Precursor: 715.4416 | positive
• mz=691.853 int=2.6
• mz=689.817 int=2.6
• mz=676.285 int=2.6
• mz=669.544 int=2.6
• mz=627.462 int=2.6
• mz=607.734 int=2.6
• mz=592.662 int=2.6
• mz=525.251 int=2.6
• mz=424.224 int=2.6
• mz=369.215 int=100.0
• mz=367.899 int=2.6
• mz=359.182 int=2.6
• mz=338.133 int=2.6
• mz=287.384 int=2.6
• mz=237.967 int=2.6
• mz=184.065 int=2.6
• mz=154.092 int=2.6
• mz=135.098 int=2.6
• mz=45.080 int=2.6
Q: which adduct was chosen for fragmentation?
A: [2M+Na]+
Q: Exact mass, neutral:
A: 346.2256
Q: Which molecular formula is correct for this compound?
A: C20H30N2O3
Q: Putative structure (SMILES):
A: CC(NC(=O)CN(Cc1cccc(O)c1)C1CCC(O)CC1)C1CC1
Q: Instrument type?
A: Bruker timsTOF Pro 2
Q: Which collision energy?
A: 20 eV
Q: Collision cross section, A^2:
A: 262.6
